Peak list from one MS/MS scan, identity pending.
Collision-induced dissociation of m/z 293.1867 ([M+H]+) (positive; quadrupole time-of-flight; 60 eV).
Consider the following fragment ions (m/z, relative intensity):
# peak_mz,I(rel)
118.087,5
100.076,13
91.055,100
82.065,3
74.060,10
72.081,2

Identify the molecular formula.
C16H24N2O3
Write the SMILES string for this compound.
CCC(CNC(=O)N1CCOC(CO)C1)c1ccccc1
What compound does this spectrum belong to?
2-(hydroxymethyl)-N-(2-phenylbutyl)morpholine-4-carboxamide
